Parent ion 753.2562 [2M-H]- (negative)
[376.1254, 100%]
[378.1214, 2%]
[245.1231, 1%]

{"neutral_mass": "377.1322", "formula": "C17H20FN5O2S", "instrument": "Bruker timsTOF Pro 2", "collision_energy": "40 eV", "ccs": "259.5"}
